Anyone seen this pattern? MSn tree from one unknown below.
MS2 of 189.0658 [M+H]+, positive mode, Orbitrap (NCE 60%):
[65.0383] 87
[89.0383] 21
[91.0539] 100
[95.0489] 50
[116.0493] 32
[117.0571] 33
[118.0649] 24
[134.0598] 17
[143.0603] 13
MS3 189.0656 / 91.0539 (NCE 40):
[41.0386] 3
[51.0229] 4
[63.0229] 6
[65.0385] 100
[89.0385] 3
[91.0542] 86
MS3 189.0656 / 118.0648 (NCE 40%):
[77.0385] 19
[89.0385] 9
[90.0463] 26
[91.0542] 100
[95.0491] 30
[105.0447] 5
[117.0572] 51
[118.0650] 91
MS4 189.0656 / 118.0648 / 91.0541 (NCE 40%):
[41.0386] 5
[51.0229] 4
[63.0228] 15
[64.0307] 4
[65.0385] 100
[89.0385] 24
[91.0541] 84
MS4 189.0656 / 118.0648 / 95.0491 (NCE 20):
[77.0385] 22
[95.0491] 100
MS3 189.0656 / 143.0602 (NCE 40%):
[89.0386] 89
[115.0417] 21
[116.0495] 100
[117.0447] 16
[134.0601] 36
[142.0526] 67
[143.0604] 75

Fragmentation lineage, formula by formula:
C10H9N2O2+, minus CH2O2 gives C9H7N2+
Question: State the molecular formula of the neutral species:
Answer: C10H8N2O2
Question: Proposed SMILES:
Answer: O=C(O)c1cccc(-n2cccn2)c1
Question: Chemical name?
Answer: 3-(1H-pyrazol-1-yl)benzoic acid
